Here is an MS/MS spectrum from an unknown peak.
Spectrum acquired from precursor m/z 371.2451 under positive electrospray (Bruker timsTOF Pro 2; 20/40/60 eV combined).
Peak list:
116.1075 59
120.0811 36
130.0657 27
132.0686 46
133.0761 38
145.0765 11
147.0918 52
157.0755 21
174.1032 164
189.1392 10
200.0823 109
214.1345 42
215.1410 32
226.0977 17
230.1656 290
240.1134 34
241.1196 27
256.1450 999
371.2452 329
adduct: [M+H]+
formula: C21H30N4O2
smiles: Cc1ccccc1-n1nc(C(C)(C)C)cc1NC(=O)NCC1CCC(O)C1
